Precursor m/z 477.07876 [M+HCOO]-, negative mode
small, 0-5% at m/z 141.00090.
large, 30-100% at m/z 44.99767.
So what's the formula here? C19H21BrN4O3. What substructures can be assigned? amide, lactam, methoxy, benzene ring, pyrazole, aryl bromide. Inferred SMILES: COc1ccc(N2CC(C(=O)N3CC(Cn4cc(Br)cn4)C3)CC2=O)cc1. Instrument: Orbitrap ID-X. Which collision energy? NCE 60%.
